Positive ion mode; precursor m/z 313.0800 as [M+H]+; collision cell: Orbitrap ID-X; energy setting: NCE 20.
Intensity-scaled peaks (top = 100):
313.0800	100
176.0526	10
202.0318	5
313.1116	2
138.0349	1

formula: C17H13FN2OS
groups: amide, benzene ring, thiazole, aryl fluoride
smiles: Cc1nc(-c2ccc(C(=O)Nc3ccccc3F)cc2)cs1
